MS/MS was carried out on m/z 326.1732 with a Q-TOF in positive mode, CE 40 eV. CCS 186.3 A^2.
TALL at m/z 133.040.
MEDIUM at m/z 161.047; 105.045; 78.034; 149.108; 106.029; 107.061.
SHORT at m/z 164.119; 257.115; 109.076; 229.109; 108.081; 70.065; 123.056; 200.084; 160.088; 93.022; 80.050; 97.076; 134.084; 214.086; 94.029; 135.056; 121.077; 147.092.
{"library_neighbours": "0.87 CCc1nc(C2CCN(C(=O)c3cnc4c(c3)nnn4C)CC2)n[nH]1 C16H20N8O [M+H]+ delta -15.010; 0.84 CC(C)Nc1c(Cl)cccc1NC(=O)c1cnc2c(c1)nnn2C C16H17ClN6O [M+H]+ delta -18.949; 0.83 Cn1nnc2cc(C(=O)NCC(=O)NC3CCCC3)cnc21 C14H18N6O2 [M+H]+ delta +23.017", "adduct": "[M+H]+", "formula": "C16H19N7O", "fragments": "161.047 C7H5N4O+, 133.040 C7H5N2O+, 105.045 C6H5N2+", "diagnostic_ions": "70.065 = pyrrolinium (proline/pyrrolidine immonium)", "name": "3,5-dimethyl-4-(1-{3-methyl-3H-[1,2,3]triazolo[4,5-b]pyridine-6-carbonyl}pyrrolidin-2-yl)-1H-pyrazole", "smiles": "Cc1n[nH]c(C)c1C1CCCN1C(=O)c1cnc2c(c1)nnn2C"}
